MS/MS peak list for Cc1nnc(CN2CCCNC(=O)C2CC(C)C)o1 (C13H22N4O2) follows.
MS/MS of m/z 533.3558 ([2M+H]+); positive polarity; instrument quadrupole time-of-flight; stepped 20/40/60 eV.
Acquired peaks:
{[100.1132, 7]  [112.1130, 8]  [126.1304, 6]  [133.0667, 6]  [140.0815, 20]  [140.0860, 5]  [155.1551, 80]  [183.1528, 12]  [239.1897, 52]  [267.1814, 100]}
CCS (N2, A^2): 224.1
